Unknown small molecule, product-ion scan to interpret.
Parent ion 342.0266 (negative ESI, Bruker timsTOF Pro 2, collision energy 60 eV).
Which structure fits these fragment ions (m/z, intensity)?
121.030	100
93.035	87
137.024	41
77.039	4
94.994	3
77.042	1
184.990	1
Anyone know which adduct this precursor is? [M-H]-. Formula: C14H11F2NO5S. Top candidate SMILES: c1(F)cc(NS(=O)(=O)c2ccc(C(=O)O)cc2)cc(F)c1OC.
